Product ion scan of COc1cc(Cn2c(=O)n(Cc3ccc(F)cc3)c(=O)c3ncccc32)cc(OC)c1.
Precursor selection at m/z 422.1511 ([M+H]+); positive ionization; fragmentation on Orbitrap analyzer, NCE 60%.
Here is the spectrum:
109.0447 1000 C7H6F+
151.0752 200 C9H11O2+
123.0603 117
212.0632 65
227.0867 43
91.0541 39 C7H7+
121.0647 27 C8H9O+
83.0289 25
